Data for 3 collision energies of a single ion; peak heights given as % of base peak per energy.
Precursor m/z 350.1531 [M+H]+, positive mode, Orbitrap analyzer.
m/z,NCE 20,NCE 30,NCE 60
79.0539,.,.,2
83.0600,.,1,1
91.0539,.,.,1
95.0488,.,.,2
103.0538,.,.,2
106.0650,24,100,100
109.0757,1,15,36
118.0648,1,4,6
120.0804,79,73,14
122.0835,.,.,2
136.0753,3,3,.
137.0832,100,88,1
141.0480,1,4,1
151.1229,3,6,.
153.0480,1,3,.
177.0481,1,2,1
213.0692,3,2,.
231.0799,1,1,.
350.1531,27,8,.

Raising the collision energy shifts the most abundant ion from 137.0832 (C8H11NO+) to 106.0650 (C7H8N+).
Neutral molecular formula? C17H23N3O3S. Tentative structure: C(O)CN(c1ccccc1)S(=O)(=O)c1cn(C)nc1C1CCCC1.
